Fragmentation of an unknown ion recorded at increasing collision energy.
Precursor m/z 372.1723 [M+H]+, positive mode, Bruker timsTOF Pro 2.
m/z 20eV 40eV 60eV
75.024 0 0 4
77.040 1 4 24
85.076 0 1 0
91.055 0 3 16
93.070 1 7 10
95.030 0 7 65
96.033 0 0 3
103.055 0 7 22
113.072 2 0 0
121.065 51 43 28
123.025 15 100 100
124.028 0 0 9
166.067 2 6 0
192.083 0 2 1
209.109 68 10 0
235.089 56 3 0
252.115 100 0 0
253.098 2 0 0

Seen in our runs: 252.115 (C12H15FN3O2+) tops the low-energy scan, 123.025 (C7H4FO+) tops the high-energy scan.
Dominant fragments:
252.115 C12H15FN3O2+; 235.089 C12H12FN2O2+; 209.109 C11H14FN2O+; 123.025 C7H4FO+; 103.055 C8H7+; 95.030 C6H4F+; 91.055 C7H7+
Write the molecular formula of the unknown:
C20H22FN3O3
Candidate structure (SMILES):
CC(NC(=O)N1CCN(C(=O)c2cccc(F)c2)CC1)c1cccc(O)c1
